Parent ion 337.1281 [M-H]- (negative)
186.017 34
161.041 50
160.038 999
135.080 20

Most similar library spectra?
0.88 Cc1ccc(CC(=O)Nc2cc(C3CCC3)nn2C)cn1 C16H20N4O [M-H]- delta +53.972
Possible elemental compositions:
C16H17F3N4O (-0.2 ppm), C12H24FN4O2PS (+3.6 ppm), C9H14F4N10 (+4.4 ppm), C12H19N8O2P (-4.4 ppm), C11H24ClN6O2P (-9.8 ppm); 58 CHNOPSFCl formulas within 10 ppm
Top-ranked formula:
C16H17F3N4O
Count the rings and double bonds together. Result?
9
SMILES:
c12nn(C)c(NC(=O)Cc3cccc(C(F)(F)F)n3)c1CCCC2
Which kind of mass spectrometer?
Bruker timsTOF Pro 2
Which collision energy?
60 eV
CCS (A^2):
182.0
